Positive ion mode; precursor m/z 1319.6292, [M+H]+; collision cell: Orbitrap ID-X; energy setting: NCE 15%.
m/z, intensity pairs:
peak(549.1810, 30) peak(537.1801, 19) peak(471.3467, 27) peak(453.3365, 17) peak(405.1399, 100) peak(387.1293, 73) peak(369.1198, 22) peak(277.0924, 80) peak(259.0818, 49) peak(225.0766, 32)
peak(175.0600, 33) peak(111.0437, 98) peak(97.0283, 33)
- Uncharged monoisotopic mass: 1318.6194
- Which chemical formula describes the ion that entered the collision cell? C63H99O29+
- Annotate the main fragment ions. 405.1399 C17H25O11+; 277.0924 C11H17O8+; 111.0437 C6H7O2+
- Give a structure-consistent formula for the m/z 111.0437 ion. C6H7O2+
- Which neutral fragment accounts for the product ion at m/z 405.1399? C46H74O18
- Formula: C63H98O29
- Unsaturation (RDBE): 15
- Predicted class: Prenol lipids
- Predicted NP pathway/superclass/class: Terpenoids / Triterpenoids
- Groups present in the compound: carboxylic acid; ester; alcohol; glycoside
- Canonical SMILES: CC1OC(OC2C(OC(=O)C34C=CC5(C)C(=CCC6C7(C)CC(O)C(OC8OC(CO)C(O)C(O)C8OC8OCC(OC(=O)CC(C)(O)CC(=O)O)C(O)C8O)C(C)(C)C7CCC65C)C3CC(C)(C)CC4)OCC(O)C2OC2OCC(O)C(O)C2O)C(O)C(O)C1O
- Structure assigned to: Tubeimoside 1
- Source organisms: Bolbostemma paniculatum
